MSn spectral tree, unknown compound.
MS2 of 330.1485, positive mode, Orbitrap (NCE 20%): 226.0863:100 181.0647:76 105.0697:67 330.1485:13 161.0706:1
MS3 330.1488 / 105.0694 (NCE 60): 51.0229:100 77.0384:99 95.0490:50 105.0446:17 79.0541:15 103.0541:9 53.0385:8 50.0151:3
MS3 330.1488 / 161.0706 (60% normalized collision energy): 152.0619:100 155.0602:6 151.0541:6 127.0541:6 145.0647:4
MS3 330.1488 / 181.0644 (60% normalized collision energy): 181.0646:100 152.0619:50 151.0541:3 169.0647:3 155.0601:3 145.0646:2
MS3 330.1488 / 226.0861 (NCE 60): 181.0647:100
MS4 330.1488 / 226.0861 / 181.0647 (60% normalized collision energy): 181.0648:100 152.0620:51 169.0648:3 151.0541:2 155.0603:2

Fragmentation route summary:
C22H20NO2+, minus C14H11NO2 gives C8H9+
C22H20NO2+, minus C9H11NO gives C13H9O+
C22H20NO2+, minus C8H8 gives C14H12NO2+, minus CH3NO gives C13H9O+
Question: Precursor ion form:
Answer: [M+H]+
Question: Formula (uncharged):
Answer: C22H19NO2
Question: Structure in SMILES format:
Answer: CC(NC(=O)C1c2ccccc2Oc2ccccc21)c1ccccc1
